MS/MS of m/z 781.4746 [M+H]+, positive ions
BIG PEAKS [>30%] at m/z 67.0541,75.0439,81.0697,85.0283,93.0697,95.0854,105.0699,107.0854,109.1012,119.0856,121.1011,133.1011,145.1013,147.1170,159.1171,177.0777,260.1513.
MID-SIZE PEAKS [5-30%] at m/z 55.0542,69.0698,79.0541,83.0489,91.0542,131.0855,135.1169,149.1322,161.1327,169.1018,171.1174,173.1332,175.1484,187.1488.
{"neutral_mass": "780.4660", "formula": "C42H68O13", "fragments": "107.0854 C8H11+; 95.0854 C7H11+; 85.0283 C4H5O2+", "class": "Terpene glycosides", "smiles": "CC1OC(OC2CCC3(C)C(CCC4(C)C3C=CC35OCC6(CCC(C)(C)CC63)C(O)CC45C)C2(C)CO)C(O)C(OC2OC(CO)C(O)C(O)C2O)C1O", "main_genus": "Bupleurum", "instrument": "Orbitrap ID-X", "collision_energy": "60% (normalized)"}
